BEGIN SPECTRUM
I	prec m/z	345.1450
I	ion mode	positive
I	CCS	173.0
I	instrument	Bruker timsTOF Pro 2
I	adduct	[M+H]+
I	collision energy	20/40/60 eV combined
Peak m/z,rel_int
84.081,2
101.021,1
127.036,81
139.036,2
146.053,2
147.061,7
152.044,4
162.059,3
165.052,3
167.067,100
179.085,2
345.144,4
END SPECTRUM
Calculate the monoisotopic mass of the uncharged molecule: 344.1370. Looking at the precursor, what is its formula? C16H23F2N2O2S+. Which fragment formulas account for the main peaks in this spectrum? 167.067 C10H9F2+, 165.052 C10H7F2+, 152.044 C9H6F2+, 127.036 C7H5F2+. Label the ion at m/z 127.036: C7H5F2+. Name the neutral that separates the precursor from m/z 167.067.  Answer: C6H14N2O2S. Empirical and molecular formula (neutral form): C16H22F2N2O2S. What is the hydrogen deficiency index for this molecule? 6. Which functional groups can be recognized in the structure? secondary amine, sulfonamide, benzene ring, piperidine, aryl fluoride. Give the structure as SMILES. CS(=O)(=O)N1CCC(NC(c2cc(F)ccc2F)C2CC2)CC1.
